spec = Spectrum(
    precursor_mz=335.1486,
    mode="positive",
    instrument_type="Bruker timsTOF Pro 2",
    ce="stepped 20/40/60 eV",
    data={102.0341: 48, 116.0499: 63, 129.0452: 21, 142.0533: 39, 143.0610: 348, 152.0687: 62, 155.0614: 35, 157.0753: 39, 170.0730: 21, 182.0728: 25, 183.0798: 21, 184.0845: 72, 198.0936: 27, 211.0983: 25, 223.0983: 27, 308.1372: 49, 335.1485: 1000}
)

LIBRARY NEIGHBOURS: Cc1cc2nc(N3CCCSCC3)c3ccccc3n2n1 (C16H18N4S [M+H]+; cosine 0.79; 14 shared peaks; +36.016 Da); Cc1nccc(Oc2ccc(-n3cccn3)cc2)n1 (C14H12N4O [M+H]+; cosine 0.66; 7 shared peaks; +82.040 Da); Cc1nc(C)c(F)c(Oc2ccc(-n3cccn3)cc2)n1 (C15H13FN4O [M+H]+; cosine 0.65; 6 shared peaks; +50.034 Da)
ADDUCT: [M+H]+
FORMULA: C17H17F3N4
PRECURSOR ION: C17H18F3N4+
SMILES: Cc1cc2nc(N3CCCC(C(F)(F)F)C3)c3ccccc3n2n1
